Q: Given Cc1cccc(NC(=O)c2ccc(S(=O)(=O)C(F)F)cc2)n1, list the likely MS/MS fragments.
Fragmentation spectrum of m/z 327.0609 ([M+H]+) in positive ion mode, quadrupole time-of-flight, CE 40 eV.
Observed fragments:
          M/Z INTENSITY [%]    Annotation
-----------------------------------------
       92.050            36        C6H6N+
      104.026            28        C7H4O+
      110.060             5
      168.996             4      C7H5O3S+
      183.092             3     C12H11N2+
      184.100            10
      194.085            58
      212.095           100
      218.993             8    C8H5F2O3S+
